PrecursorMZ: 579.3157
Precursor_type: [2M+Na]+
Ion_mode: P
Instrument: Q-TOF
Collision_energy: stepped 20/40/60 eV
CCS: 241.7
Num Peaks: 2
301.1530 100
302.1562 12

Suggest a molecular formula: C15H22N2O3
